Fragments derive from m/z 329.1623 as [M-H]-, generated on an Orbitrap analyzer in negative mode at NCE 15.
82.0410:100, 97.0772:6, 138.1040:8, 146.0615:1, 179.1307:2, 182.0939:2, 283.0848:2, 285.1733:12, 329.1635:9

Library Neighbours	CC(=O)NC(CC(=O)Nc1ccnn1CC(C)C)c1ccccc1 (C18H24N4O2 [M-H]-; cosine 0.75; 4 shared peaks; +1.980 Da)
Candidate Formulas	C17H22N4O3 (+1.2 ppm), C15H24F2N4S (+1.8 ppm), C14H23FN4O4 (-2.3 ppm), C17H30O2S2 (+2.6 ppm), C9H26N6O5S (+3.1 ppm); 19 CHNOPSFCl formulas within 5 ppm
Formula	C17H22N4O3
Smiles	CC(C)Cn1ncnc1CN1CCOc2ccccc2C1C(=O)O
